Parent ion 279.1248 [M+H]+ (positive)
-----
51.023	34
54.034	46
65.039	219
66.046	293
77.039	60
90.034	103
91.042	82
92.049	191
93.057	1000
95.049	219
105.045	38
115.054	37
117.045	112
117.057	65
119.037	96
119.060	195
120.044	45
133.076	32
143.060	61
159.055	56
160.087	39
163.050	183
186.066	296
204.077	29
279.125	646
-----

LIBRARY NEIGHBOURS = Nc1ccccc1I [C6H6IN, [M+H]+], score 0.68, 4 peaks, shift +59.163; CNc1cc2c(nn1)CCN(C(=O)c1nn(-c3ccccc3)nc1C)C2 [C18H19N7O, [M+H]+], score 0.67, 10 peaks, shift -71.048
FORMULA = C16H14N4O
DIAGNOSTIC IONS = 77.039 = phenyl
SMILES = CC1=NN(c2ccccc2)C(=O)C1N=Nc1ccccc1
INSTRUMENT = Orbitrap ID-X, MSn scans merged into one pseudo-MS2
COLLISION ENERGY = NCE 20/30/40/60 merged
